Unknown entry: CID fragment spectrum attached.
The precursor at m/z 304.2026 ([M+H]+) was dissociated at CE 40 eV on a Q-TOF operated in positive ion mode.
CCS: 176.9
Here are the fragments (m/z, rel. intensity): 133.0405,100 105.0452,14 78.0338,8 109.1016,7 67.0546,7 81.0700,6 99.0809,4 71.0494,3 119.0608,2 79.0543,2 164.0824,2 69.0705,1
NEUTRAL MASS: 303.1947
PRECURSOR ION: C17H26N3O2+
FORMULA: C17H25N3O2
GROUPS: amide; methoxy; nitrile
NAME: 4-cyano-N-(2,2-diethyl-3-methoxycyclobutyl)-N,1-dimethyl-1H-pyrrole-2-carboxamide
SMILES: CCC1(CC)C(OC)CC1N(C)C(=O)c1cc(C#N)cn1C
